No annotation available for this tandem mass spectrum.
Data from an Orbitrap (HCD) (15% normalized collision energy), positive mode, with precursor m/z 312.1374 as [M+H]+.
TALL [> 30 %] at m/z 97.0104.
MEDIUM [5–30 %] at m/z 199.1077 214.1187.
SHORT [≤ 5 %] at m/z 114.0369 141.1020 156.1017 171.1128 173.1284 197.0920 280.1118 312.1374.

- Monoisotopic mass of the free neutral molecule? 311.1304
- Which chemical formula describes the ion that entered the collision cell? C14H22N3O3S+
- Which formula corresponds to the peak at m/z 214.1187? C9H16N3O3+
- Neutral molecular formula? C14H21N3O3S
- What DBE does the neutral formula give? 6
- Which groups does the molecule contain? methoxy; urea; carbamate; piperidine; thiophene
- SMILES: COC(=O)N1CCC(CNC(=O)NCc2cccs2)CC1
